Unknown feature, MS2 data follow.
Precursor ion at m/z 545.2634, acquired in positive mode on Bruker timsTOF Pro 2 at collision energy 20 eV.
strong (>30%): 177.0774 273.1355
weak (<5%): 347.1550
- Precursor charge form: [2M+H]+
- Mass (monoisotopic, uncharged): 272.1273
- Provide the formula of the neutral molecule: C14H16N4O2
- Canonical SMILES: CC(c1nc(-c2ccc(NC(N)=O)cc2)no1)C1CC1
